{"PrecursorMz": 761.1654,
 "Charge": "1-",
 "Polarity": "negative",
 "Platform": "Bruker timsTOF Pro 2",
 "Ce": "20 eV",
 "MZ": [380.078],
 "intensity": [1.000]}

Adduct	[2M-H]-
Formula	C15H18F3NO5S
